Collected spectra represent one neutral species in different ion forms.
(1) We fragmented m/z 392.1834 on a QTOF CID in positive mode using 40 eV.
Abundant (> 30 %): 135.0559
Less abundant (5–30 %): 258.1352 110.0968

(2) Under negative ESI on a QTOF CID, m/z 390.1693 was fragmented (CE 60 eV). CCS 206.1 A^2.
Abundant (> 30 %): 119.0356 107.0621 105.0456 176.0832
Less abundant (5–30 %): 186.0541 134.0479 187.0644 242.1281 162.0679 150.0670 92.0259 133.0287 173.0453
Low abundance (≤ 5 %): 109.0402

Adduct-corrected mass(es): 391.1761 from 392.1834 as [M+H]+; 391.1766 from 390.1693 as [M-H]-.
- Which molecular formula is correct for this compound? C20H21N7O2
- For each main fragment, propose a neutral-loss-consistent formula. from the [M+H]+ precursor, 258.1352 C13H16N5O+; 135.0559 C7H7N2O+; 110.0968 C7H12N+
- Please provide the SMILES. O=C(c1n[nH]c2c1CCC2)N1CC2CCCC2(c2nc(-c3cnccn3)no2)C1
